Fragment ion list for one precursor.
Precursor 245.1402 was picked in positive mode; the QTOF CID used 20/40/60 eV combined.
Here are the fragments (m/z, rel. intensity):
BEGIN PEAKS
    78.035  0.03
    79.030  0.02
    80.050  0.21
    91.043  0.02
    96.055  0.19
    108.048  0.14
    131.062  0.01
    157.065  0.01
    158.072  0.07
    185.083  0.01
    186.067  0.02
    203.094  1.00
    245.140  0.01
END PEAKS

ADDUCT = [M+H]+
FORMULA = C13H16N4O
GROUPS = aniline nitrogen, pyridine, pyrimidine
SMILES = CC(C)Oc1cc(CNc2ncccn2)ccn1
